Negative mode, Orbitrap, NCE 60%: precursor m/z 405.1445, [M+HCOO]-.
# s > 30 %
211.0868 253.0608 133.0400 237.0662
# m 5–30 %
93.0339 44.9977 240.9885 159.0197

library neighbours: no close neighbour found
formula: C22H20N2O3
precursor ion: C23H21N2O5-
fragments: 253.0608 C14H9N2O3-; 237.0662 C14H9N2O2-; 211.0868 C13H11N2O-; 133.0400 C7H5N2O-; 93.0339 C6H5O-
smiles: CCOc1ccccc1C(=O)Nc1cccc(NC(=O)c2ccccc2)c1
